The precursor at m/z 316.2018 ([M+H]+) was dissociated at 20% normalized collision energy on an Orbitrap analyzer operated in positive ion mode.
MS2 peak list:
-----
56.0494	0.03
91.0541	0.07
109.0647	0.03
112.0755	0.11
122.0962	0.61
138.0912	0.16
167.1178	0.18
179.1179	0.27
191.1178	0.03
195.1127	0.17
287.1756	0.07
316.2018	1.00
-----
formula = C18H25N3O2
groups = amide, secondary amine, benzene ring, piperidine
smiles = CN(Cc1ccccc1)C(=O)CNC(=O)C1CC12CCNCC2
